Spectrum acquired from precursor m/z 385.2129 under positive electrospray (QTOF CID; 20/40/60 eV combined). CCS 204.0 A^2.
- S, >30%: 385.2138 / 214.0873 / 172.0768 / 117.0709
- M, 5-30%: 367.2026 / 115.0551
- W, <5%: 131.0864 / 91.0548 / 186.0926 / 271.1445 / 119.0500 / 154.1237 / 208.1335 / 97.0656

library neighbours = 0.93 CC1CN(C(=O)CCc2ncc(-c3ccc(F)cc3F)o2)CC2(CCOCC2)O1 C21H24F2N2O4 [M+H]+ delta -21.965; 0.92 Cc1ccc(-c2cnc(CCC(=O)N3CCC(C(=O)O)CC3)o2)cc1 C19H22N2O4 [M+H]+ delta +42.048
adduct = [M+H]+
neutral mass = 384.2049
formula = C22H28N2O4
fragments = 367.2026 C22H27N2O3+; 214.0873 C13H12NO2+; 172.0768 C11H10NO+; 91.0548 C7H7+
smiles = Cc1ccc(-c2cnc(CCC(=O)N3CC(C)OC4(CCOCC4)C3)o2)cc1
